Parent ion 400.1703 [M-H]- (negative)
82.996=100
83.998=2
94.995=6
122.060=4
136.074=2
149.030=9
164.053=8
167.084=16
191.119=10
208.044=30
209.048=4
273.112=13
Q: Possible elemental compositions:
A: C21H27N3O3S (+0.7 ppm), C29H23NO (-1.0 ppm), C14H30ClFN5O3P (+4.2 ppm), C17H29ClN5O2P (+7.1 ppm); 99 CHNOPSFCl formulas within 10 ppm
Q: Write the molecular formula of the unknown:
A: C21H27N3O3S
Q: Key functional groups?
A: amide, methoxy, aniline nitrogen, benzene ring, piperazine, thiophene
Q: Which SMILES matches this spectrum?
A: COc1cccc(N2CCN(C(=O)C(NC(=O)c3cccs3)C(C)C)CC2)c1
Q: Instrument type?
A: Bruker timsTOF Pro 2
Q: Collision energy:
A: 40 eV
Q: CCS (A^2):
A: 197.1
